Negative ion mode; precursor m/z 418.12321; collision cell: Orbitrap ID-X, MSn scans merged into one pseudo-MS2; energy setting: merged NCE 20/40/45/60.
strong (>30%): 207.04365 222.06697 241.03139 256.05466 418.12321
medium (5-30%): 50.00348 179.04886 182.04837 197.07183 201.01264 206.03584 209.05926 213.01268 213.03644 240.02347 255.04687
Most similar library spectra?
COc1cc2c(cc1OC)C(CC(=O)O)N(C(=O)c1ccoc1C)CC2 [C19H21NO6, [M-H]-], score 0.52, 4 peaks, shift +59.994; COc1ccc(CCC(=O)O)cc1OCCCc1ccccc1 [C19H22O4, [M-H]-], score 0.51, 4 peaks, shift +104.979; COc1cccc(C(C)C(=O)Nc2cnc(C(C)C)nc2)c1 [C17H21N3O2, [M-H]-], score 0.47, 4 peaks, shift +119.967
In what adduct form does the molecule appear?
[M-H]-
Q: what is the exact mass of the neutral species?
419.1304
Formulas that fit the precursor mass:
C23H21N3O3S (+0.3 ppm), C11H21F4N9S2 (+1.8 ppm), C13H30N3O6PS2 (-2.1 ppm); 92 CHNOPSFCl formulas within 5 ppm
Candidate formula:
C23H21N3O3S
Annotate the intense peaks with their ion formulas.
256.05466 C13H10N3OS-, 240.02347 C12H6N3OS-, 222.06697 C13H8N3O-, 201.01264 C10H5N2OS-, 182.04837 C11H6N2O-
Degrees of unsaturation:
15
Canonical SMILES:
COc1cccc(CCC(=O)Nc2ccc3c(c2)Sc2ncccc2C(=O)N3C)c1
